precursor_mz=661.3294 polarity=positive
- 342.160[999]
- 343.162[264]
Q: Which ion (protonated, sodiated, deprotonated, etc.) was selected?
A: [2M+Na]+
Q: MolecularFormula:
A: C17H22FN3O2
Q: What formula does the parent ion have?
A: C34H44F2N6NaO4+
Q: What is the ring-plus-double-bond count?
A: 8
Q: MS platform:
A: Bruker timsTOF Pro 2
Q: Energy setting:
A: 60 eV
Q: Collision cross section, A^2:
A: 247.0
